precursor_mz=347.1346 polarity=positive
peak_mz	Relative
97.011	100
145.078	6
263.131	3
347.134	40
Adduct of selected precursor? [M+H]+. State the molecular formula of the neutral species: C17H19FN4OS. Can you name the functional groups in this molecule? amide; tertiary amine; nitrile; pyrrolidine; thiophene. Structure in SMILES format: c1ccsc1CN1CC(F)CC1CNC(=O)c1cc(C#N)cn1C. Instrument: Bruker timsTOF Pro 2. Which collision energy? 20 eV. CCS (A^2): 183.5.
